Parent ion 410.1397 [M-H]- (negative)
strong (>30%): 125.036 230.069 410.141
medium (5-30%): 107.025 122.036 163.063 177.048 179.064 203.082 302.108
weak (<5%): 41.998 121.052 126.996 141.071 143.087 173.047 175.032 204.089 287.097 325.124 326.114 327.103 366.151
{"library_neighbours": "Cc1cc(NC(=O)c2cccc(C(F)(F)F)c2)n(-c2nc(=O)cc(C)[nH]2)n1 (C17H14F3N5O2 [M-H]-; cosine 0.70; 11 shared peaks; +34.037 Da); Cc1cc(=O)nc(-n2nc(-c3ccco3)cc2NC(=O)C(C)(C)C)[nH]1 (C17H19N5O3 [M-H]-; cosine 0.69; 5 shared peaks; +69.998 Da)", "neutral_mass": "411.1462", "candidate_formulas": "C18H22F5NO4 (+0.2 ppm), C21H22ClN5O2 (+1.9 ppm), C15H23F6NO5 (-2.6 ppm), C15H23F2N3O8 (+4.0 ppm); 77 CHNOPSFCl formulas within 5 ppm", "formula": "C21H22ClN5O2", "diagnostic_ions": "41.998 = cyanate", "smiles": "Cc1cc(NC(=O)C2(c3ccc(Cl)cc3)CCCC2)n(-c2nc(=O)cc(C)[nH]2)n1", "instrument": "Orbitrap ID-X", "collision_energy": "NCE 45"}
